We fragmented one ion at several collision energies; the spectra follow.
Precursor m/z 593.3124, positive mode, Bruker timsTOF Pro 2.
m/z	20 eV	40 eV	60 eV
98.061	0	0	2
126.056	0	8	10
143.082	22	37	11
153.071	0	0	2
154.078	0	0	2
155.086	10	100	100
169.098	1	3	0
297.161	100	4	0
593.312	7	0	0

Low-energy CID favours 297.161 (C18H21N2O2+), whereas high-energy CID favours 155.086 (C12H11+).
What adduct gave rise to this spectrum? [2M+H]+
What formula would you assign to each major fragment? 297.161 C18H21N2O2+; 155.086 C12H11+; 143.082 C6H11N2O2+; 126.056 C6H8NO2+
What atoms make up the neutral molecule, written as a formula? C18H20N2O2
Compound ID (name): N-[1-(naphthalen-1-yl)ethyl]-2-oxopiperidine-4-carboxamide
Putative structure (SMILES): CC(NC(=O)C1CCNC(=O)C1)c1cccc2ccccc12
